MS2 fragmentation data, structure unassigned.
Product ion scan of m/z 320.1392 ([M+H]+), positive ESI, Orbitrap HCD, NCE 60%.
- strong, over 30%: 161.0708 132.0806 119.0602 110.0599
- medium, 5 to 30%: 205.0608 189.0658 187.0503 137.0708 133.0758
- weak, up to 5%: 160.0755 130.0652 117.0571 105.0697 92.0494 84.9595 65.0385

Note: [M+H]+ assumed; M = 320.1392 - 1.0073 = 319.1319 Da.
5 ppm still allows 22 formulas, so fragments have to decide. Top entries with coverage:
C19H17N3O2 -0.5 ppm, 97%
C9H15F2N9O2 +0.8 ppm, 93%
C10H19FN7O2P -0.8 ppm, 97%
C14H17F4N3O +3.6 ppm, 91%
C16H18FN3O3 -4.1 ppm, 100%
Equal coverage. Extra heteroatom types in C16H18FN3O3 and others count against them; C19H17N3O2 stands (-0.5 ppm, RDBE 13).
Assigned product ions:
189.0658 C10H9N2O2+, loss of C9H9N
187.0503 C10H7N2O2+, loss of C9H11N
161.0708 C9H9N2O+, loss of C10H9NO
133.0758 C8H9N2+, loss of C11H9NO2
132.0806 C9H10N+, loss of C10H8N2O2
119.0602 C7H7N2+, loss of C12H11NO2
Annotation: Cc1ccc2ncc(C(=O)N3CCc4ccccc4C3)c(=O)n2c1, C19H17N3O2
